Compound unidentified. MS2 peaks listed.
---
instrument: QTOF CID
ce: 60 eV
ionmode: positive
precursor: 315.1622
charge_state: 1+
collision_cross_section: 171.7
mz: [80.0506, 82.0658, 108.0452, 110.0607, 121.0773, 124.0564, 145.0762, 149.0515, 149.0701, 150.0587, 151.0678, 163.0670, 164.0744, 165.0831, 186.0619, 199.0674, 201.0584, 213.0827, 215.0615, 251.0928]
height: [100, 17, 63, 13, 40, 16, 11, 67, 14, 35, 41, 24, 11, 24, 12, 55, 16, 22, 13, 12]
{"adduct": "[M+H]+", "neutral_mass": "314.1543", "precursor_ion": "C17H20FN4O+", "fragments": "165.0831 C9H10FN2+; 163.0670 C9H8FN2+; 151.0678 C8H8FN2+; 150.0587 C8H7FN2+; 149.0515 C8H6FN2+", "formula": "C17H19FN4O", "rdbe": "10", "groups": "amide; aniline nitrogen; benzene ring; pyrimidine; aryl fluoride", "smiles": "c12ccc(F)cc1N(C(=O)c1cnc(C)nc1CC)CCN2C"}
